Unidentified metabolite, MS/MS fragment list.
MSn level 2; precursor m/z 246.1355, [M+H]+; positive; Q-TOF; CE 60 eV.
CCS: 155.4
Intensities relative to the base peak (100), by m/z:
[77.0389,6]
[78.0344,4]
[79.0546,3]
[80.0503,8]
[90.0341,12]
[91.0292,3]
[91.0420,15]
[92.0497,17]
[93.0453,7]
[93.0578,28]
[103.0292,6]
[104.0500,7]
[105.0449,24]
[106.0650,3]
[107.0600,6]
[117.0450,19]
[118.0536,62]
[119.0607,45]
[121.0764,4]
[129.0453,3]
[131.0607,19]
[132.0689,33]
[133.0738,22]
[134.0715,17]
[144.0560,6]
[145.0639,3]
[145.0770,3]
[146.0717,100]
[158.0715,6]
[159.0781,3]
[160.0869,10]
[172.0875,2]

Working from [M+H]+: M = 246.1355 - 1.0073 = 245.1282 Da.
Accurate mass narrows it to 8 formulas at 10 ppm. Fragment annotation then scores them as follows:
C12H15N5O +2.3 ppm, 95%
C9H16FN5O2 -2.4 ppm, 40%
C10H20N3O2P -4.4 ppm, 39%
C6H17F2N5O3 -7.0 ppm, 13%
C7H15F4N5 +7.6 ppm, 12%
Best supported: C12H15N5O, mass error +2.3 ppm, RDBE 8.
How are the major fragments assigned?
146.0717 C8H8N3+, loss of C4H8N2O
132.0689 C8H8N2+, loss of C4H8N3O
119.0607 C7H7N2+, loss of C5H9N3O
118.0536 C7H6N2+, loss of C5H10N3O
117.0450 C7H5N2+, loss of C5H11N3O
105.0449 C6H5N2+, loss of C6H11N3O
93.0578 C6H7N+, loss of C6H9N4O
ID: C(N)(=O)C1CN(c2cc(C)ncc2C#N)CCN1  FORMULA: C12H15N5O
